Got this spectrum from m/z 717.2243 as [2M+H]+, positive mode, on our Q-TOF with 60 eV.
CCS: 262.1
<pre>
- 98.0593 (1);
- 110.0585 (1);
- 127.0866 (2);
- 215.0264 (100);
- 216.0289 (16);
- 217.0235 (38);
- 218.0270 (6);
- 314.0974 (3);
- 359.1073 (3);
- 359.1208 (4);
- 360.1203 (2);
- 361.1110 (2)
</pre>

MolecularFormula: C19H19ClN2O3
Major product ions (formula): 215.0264 C13H8ClO+
Substructure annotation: amide; alcohol; benzene ring; piperidine; aryl chloride
Give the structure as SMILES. NC(=O)C1(O)CCN(C(=O)c2cc(-c3ccccc3)ccc2Cl)CC1
